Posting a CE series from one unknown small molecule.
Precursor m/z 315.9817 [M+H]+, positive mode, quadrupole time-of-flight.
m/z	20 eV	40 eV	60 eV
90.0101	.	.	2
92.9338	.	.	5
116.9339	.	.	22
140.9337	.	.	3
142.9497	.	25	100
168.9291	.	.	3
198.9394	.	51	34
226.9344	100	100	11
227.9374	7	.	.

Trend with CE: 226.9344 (C8H4BrO3+) dominant early, 142.9497 (C5H4Br+) dominant late.
Formula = C11H10BrNO5
Smiles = CC(NC(=O)c1cc(Br)c2c(c1)OCO2)C(=O)O
